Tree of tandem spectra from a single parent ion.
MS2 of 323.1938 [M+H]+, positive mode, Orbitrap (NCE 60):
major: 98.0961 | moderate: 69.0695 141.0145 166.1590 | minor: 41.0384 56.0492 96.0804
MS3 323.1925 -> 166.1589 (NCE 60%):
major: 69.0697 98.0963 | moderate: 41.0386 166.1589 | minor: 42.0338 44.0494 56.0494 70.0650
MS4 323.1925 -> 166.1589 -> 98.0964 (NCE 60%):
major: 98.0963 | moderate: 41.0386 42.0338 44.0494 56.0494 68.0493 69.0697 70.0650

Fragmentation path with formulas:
C18H25F2N2O+ -(C7H5F2NO)-> C11H20N+ -(C5H8)-> C6H12N+
{"formula": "C18H24F2N2O", "smiles": "C1(N2CCC(CNC(=O)c3c(F)cccc3F)CC2)CCCC1"}
